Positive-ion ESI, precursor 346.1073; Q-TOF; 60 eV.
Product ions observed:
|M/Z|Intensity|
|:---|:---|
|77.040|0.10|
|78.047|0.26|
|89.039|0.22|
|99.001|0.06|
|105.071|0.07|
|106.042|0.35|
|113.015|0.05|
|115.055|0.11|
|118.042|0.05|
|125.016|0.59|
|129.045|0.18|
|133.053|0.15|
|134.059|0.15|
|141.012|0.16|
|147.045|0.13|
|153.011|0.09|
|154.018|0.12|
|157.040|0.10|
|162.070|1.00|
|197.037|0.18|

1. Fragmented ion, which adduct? [M+H]+
2. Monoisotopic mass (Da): 345.0993
3. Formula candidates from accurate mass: C16H16ClN5O2 (+2.2 ppm), C9H18F2N5O5P (-3.9 ppm), C13H20Cl2F3N3 (+4.0 ppm); 77 CHNOPSFCl formulas within 10 ppm
4. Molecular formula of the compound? C16H16ClN5O2
5. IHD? 11
6. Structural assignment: Cn1cc2c(NCCc3cc(Cl)c4c(c3)OCCO4)ncnc2n1
